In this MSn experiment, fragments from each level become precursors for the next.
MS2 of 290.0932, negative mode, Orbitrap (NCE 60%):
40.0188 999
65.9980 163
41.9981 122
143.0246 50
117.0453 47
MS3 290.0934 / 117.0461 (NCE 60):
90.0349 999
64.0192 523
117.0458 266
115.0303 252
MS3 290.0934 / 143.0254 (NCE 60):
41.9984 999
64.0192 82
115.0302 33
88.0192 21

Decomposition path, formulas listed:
C17H12N3O2-, minus C10H7NO2 gives C7H5N2-
C17H12N3O2-, minus C9H9NO gives C8H3N2O-
How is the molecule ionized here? [M-H]-. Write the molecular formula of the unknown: C17H13N3O2. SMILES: N#Cc1cccc(NC(=O)C2=NOC(c3ccccc3)C2)c1.
